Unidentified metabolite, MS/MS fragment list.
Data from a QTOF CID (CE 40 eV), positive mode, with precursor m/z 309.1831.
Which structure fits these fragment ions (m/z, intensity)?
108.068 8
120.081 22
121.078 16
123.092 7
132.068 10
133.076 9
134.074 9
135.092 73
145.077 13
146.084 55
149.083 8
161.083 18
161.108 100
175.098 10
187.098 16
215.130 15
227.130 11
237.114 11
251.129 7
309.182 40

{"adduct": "[M+H]+", "neutral_mass": "308.1749", "precursor_ion": "C17H21N6+", "fragments": "215.130 C12H15N4+; 187.098 C10H11N4+; 161.108 C10H13N2+; 161.083 C8H9N4+; 146.084 C9H10N2+; 135.092 C8H11N2+; 121.078 C7H9N2+; 120.081 C8H10N+", "formula": "C17H20N6", "rdbe": "11", "groups": "nitrile; piperidine; pyrimidine", "smiles": "CCc1nc(C#N)cc(N2CCCC(c3ccnc(C)n3)C2)n1"}
